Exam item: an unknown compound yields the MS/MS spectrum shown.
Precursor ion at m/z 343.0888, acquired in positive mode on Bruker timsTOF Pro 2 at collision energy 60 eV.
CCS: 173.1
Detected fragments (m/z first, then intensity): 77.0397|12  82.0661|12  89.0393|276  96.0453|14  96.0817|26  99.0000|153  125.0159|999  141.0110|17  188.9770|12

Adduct [M+H]+ -> M = 343.0888 - 1.0073 = 342.0815 Da
Taking C15H19ClN2O3S from the 102 candidates at 10 ppm (+3.0 ppm error, RDBE 7).
Fragment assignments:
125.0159 C7H6Cl+, loss of C8H14N2O3S; chlorobenzyl
89.0393 C7H5+, loss of C8H15ClN2O3S
Substructure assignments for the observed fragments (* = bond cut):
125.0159 *c1c(C)cccc1Cl
89.0393 *c1cccc(C)c1*
Output: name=N-[1-(2-chloro-6-methylbenzenesulfonyl)azetidin-3-yl]cyclobutanecarboxamide; formula=C15H19ClN2O3S; smiles=Cc1cccc(Cl)c1S(=O)(=O)N1CC(NC(=O)C2CCC2)C1
